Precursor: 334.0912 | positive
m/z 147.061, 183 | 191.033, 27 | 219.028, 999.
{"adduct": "[M+H]+", "candidate_formulas": "C17H16FNO3S (+1.3 ppm), C12H23Cl2FNO2P (+3.5 ppm), C17H11N5O3 (-6.8 ppm), C13H18ClFN3O2P (+9.0 ppm); 75 CHNOPSFCl formulas within 10 ppm", "formula": "C17H16FNO3S", "precursor_ion": "C17H17FNO3S+", "fragments": "219.028 C12H8FOS+", "smiles": "Cc1cc(C(=O)N2CCC(C(=O)O)C2)sc1-c1ccc(F)cc1", "instrument": "Bruker timsTOF Pro 2", "collision_energy": "40 eV", "ccs": "179.5"}
